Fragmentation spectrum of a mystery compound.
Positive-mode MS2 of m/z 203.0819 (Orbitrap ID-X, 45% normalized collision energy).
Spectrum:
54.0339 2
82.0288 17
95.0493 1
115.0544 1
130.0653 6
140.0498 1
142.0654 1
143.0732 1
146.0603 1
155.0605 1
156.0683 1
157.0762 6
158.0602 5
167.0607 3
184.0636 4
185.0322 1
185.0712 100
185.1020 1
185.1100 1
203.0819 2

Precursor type [M+H]+; M(neutral) = 203.0819 - 1.0073 = 202.0746 Da.
At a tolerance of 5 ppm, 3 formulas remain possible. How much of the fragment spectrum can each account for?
C11H10N2O2 +2.0 ppm, 97%
C6H13F3N2S -2.6 ppm, 0%
C8H11FN2O3 -3.7 ppm, 13%
Annotation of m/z 157.0762 as C10H9N2+ requires C11H10N2O2; C8H11FN2O3 cannot supply it.
Going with C11H10N2O2 here - most fragments fit it, +2.0 ppm off, RDBE 8.
What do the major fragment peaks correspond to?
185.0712 C11H9N2O+, loss of water (H2O)
184.0636 C11H8N2O+, loss of H3O
158.0602 C10H8NO+, loss of CH3NO
157.0762 C10H9N2+, loss of CH2O2
Interpreted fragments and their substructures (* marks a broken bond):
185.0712 *C1CCn2c1nc1ccccc1c2=O
184.0636 *C1CCn2c1nc1ccccc1c2=O
State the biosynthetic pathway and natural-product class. Alkaloids; Anthranilic acid alkaloids
Name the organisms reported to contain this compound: Justicia adhatoda, Peganum harmala and others
Compound: Vasicinone. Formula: C11H10N2O2. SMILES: O=c1c2ccccc2nc2n1CCC2O.
